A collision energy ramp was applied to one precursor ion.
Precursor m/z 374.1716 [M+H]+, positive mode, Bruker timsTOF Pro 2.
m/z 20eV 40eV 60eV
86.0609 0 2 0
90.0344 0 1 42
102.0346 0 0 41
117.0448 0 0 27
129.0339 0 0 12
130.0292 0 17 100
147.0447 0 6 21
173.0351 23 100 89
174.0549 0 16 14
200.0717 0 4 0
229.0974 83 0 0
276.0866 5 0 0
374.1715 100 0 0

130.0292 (C8H4NO+) becomes the base peak at high energy, while 374.1715 (C19H24N3O5+) holds that role at low energy.
- Product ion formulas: 229.0974 C13H13N2O2+; 174.0549 C10H8NO2+; 173.0351 C9H5N2O2+; 147.0447 C9H7O2+; 130.0292 C8H4NO+; 129.0339 C9H5O+; 117.0448 C7H5N2+; 102.0346 C7H4N+
- What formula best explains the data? C19H23N3O5
- Resolved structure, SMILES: CC(C)(C)c1noc(-c2ccccc2C(=O)N2CCOC(CC(=O)O)C2)n1
